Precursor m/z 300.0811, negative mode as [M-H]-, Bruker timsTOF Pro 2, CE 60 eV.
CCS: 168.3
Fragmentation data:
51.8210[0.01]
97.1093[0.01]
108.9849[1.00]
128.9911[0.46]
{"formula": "C14H17ClFNO3", "smiles": "CC(C)C(C)(CC(=O)O)NC(=O)c1ccc(Cl)c(F)c1"}
